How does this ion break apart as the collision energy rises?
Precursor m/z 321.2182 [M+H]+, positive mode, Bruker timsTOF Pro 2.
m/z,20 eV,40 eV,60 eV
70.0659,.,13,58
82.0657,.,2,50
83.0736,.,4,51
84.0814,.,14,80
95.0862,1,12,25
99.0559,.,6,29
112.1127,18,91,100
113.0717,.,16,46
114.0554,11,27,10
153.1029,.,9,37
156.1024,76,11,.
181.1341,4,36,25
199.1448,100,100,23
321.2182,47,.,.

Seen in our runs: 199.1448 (C10H19N2O2+) tops the low-energy scan, 112.1127 (C7H14N+) tops the high-energy scan.
FORMULA	C18H28N2O3
SMILES	Cc1cc(C)cc(OCCNC(=O)N2CCCC(C(C)O)C2)c1
NAME	N-[2-(3,5-dimethylphenoxy)ethyl]-3-(1-hydroxyethyl)piperidine-1-carboxamide
